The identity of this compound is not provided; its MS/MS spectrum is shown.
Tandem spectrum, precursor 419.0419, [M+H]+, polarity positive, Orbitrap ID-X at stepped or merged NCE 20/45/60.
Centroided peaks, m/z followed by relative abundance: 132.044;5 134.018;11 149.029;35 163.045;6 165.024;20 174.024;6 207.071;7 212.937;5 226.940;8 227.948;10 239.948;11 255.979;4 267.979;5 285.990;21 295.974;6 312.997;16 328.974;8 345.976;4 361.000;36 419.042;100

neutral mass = 418.0351
formula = C19H19BrN2O2S
smiles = COc1ccccc1N=c1scc(-c2ccc(Br)cc2)n1CCCO
